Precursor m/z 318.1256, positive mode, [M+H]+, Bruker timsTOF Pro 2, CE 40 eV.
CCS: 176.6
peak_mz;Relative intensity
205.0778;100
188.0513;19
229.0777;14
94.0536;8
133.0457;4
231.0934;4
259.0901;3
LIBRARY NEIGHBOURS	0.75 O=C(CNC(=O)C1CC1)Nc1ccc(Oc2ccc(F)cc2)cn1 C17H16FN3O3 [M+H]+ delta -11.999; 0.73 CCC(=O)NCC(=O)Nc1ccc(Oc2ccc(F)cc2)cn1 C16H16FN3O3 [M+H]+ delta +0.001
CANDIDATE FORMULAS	C16H16FN3O3 (+2.4 ppm), C12H25Cl2NO4 (+7.1 ppm), C13H20FN3O3S (-8.3 ppm); 51 CHNOPSFCl formulas within 10 ppm
FORMULA	C16H16FN3O3
RDBE	10
GROUPS	amide; benzene ring; pyridine; aryl fluoride
SMILES	CC(=O)NC(C)C(=O)Nc1ccc(Oc2ccc(F)cc2)cn1
NAME	2-acetamido-N-[5-(4-fluorophenoxy)pyridin-2-yl]propanamide
